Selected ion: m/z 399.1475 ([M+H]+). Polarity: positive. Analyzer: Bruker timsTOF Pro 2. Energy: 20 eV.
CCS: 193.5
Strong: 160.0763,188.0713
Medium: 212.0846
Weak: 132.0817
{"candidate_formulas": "C13H25ClFN6O3P (+1.0 ppm), C22H23ClN2O3 (+1.3 ppm), C20H22ClF3N2O (+7.4 ppm); 151 CHNOPSFCl formulas within 10 ppm", "formula": "C22H23ClN2O3", "precursor_ion": "C22H24ClN2O3+", "fragments": "212.0846 C11H15ClNO+; 188.0713 C11H10NO2+; 160.0763 C10H10NO+; 132.0817 C9H10N+", "rdbe": "12", "smiles": "O=C(CN1C(=O)CCc2ccccc21)N1CCC(Oc2ccccc2Cl)CC1"}
